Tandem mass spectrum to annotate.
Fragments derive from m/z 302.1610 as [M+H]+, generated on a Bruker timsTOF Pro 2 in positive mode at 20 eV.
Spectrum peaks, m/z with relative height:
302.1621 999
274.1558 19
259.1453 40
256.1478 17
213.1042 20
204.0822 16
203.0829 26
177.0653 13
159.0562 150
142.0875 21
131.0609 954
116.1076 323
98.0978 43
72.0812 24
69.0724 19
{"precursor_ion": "C15H20N5O2+", "formula": "C15H19N5O2", "groups": "amide; benzene ring; morpholine", "smiles": "c1nnnn1-c1ccc(CC(=O)N2CCOC(C)(C)C2)cc1"}
